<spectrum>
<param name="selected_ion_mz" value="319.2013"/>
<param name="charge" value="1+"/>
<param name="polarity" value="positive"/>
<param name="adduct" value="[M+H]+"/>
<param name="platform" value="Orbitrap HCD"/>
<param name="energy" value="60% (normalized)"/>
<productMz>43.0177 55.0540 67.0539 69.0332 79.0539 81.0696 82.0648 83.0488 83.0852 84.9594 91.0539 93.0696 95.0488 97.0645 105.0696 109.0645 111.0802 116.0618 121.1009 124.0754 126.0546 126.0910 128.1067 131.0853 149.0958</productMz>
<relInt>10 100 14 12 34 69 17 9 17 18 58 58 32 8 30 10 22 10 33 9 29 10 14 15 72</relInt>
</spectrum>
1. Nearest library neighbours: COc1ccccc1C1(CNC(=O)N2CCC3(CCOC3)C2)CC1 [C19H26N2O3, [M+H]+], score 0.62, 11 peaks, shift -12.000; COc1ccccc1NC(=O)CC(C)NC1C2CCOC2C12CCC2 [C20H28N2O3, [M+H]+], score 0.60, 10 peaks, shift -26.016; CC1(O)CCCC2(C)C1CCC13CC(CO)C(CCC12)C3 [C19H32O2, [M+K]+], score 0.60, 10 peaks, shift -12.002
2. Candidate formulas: C18H26N2O3 (-1.0 ppm), C11H23FN8O2 (+3.8 ppm), C18H29ClF2 (+4.5 ppm); 10 CHNOPSFCl formulas within 5 ppm
3. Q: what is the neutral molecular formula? C18H26N2O3
4. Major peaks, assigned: 149.0958 C10H13O+; 121.1009 C9H13+; 95.0488 C6H7O+; 93.0696 C7H9+; 91.0539 C7H7+; 81.0696 C6H9+; 79.0539 C6H7+; 55.0540 C4H7+
5. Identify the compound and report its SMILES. C1CC2(CCOC2)CN1C(=O)NCCc1cc(C)c(O)c(C)c1
